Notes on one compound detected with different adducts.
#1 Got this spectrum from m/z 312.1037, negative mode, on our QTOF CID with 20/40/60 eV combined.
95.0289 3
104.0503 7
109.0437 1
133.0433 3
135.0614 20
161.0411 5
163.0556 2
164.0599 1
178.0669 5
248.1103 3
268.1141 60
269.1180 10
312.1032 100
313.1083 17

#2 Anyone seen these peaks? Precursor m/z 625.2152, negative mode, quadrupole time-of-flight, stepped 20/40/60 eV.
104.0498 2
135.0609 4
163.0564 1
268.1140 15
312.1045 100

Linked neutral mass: 313.1110 from 312.1037 as [M-H]-; 313.1112 from 625.2152 as [2M-H]-
Formula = C18H16FNO3
Fragments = from the [2M-H]- precursor, 312.1045 C18H15FNO3-; 268.1140 C17H15FNO-; 135.0609 C9H8F-
Smiles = O=C(O)c1cccc(CNC(=O)C2CC2c2ccc(F)cc2)c1
Name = 3-({[2-(4-fluorophenyl)cyclopropyl]formamido}methyl)benzoic acid
